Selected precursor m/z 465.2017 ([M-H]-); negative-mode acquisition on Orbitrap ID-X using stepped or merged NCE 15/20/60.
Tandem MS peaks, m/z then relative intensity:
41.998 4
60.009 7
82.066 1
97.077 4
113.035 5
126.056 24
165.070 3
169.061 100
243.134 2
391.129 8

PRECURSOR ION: C26H29N2O6-
FRAGMENTS: 391.129 C22H19N2O5-; 169.061 C7H9N2O3-; 126.056 C6H8NO2-
FORMULA: C26H30N2O6
RDBE: 13
GROUPS: carboxylic acid, carbamate, benzene ring, piperidine
SMILES: CC(C)(C)OC(=O)NC1(C(=O)O)CCN(C(=O)OCC2c3ccccc3-c3ccccc32)CC1
